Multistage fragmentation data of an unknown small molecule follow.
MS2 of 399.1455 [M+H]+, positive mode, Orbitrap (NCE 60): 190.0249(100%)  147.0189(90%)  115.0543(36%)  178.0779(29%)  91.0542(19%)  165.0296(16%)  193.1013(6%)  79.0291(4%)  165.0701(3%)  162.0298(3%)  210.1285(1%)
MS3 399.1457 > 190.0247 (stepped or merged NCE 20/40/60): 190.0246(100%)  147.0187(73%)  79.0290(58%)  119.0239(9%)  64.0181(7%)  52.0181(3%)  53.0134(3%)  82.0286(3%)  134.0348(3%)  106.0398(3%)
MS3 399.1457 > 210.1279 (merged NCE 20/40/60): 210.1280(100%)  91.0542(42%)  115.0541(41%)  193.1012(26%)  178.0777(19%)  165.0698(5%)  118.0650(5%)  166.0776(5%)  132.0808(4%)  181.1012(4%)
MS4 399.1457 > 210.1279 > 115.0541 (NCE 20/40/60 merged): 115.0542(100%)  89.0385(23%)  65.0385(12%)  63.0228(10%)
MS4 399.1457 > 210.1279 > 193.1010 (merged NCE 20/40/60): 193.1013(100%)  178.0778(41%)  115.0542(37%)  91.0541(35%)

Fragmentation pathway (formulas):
C23H19N4O3+ -(C15H15N)-> C8H4N3O3+
C23H19N4O3+ -(C8H3N3O3)-> C15H16N+ -(C6H9N)-> C9H7+
C23H19N4O3+ -(C8H3N3O3)-> C15H16N+ -(H3N)-> C15H13+
Formula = C23H18N4O3
Smiles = O=C(c1cnc2[nH]c(=O)[nH]c(=O)c2c1)N1Cc2ccccc2C(c2ccccc2)C1
